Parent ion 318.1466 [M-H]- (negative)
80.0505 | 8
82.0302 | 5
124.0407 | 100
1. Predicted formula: C16H21N3O4
2. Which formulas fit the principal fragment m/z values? 124.0407 C6H6NO2-, 82.0302 C4H4NO-, 80.0505 C5H6N-
3. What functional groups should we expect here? amide; lactam; pyridine; piperidine
4. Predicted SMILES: C(=O)(CCn1c(C)cc(O)cc1=O)N1CCCC2C(=O)NCC21
5. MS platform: Bruker timsTOF Pro 2
6. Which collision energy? 40 eV
7. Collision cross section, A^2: 173.6
